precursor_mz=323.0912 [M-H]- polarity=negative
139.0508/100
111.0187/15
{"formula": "C14H17ClN4O3", "fragments": "139.0508 C6H7N2O2-; 111.0187 C4H3N2O2-", "smiles": "CCOC(=O)c1cn(CCNC(=O)c2cc(Cl)cn2C)cn1", "name": "ethyl 1-{2-[(4-chloro-1-methyl-1H-pyrrol-2-yl)formamido]ethyl}-1H-imidazole-4-carboxylate", "instrument": "Bruker timsTOF Pro 2", "collision_energy": "stepped 20/40/60 eV", "ccs": "204.2"}
